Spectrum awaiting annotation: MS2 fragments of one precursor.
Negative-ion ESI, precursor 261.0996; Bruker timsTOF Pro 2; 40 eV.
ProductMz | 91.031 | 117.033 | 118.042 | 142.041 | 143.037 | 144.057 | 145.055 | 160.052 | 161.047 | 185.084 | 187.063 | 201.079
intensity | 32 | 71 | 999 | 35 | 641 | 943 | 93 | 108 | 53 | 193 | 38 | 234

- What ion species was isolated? [M-H]-
- What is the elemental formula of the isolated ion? C12H13N4O3-
- Assign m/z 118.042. C6H4N3-
- Which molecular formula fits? C12H14N4O3
- Annotated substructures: ester; amide; methoxy; pyridine; imidazole
- Structural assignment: COC(=O)C(C)(C)NC(=O)c1ccnc2[nH]cnc12
